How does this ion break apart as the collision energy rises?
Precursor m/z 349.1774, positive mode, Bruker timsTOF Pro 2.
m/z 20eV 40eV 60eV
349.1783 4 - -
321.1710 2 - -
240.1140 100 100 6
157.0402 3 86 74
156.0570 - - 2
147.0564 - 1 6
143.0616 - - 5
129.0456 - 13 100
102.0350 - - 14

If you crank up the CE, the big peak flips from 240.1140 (C14H14N3O+) to 129.0456 (C8H5N2+).
ADDUCT	[M+H]+
FRAGMENTS	240.1140 C14H14N3O+; 157.0402 C9H5N2O+; 129.0456 C8H5N2+
FORMULA	C19H20N6O
NAME	5-[(2S)-2-[(4-cyclopropyl-1H-1,2,3-triazol-1-yl)methyl]pyrrolidine-1-carbonyl]quinoxaline
SMILES	n1ccnc2c(C(=O)N3CCCC3Cn3cc(C4CC4)nn3)cccc12
